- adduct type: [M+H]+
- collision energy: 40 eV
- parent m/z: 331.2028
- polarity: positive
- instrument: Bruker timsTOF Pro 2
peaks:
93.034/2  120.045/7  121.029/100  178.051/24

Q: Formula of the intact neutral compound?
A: C19H26N2O3
Q: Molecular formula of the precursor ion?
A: C19H27N2O3+
Q: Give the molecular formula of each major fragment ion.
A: 178.051 C9H8NO3+; 121.029 C7H5O2+; 120.045 C7H6NO+
Q: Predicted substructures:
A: amide; benzene ring
Q: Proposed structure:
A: C(=O)(c1ccc(OCC(N)=O)cc1)N(C1CCC(C)CC1)C1CC1
